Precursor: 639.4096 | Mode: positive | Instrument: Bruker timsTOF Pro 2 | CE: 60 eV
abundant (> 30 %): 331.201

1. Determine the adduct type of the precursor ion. [2M+Na]+
2. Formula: C17H28N2O3
3. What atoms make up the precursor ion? C34H56N4NaO6+
